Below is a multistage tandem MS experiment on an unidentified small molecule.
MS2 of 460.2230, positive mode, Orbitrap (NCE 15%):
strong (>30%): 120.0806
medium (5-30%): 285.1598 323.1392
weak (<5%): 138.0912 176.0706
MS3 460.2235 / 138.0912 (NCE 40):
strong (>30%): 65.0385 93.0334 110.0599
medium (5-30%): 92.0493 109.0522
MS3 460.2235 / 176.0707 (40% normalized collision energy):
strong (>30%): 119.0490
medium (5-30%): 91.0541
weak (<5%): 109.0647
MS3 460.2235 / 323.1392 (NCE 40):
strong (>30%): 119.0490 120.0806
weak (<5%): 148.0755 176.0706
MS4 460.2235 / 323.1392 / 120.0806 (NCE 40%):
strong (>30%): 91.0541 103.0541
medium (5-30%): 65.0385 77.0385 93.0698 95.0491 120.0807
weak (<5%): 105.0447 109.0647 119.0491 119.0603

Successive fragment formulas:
C27H30N3O4+, minus C19H18N2O3 gives C8H12NO+
C27H30N3O4+, minus C17H20N2O2 gives C10H10NO2+
C27H30N3O4+, minus C8H11NO gives C19H19N2O3+, minus C11H9NO3 gives C8H10N+
Which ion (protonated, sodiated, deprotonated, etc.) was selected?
[M+H]+
From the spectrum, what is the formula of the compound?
C27H29N3O4
Structure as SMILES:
CCOc1ccc(NC(=O)C(Cc2ccccc2)NC(=O)CNC(=O)c2ccc(C)cc2)cc1
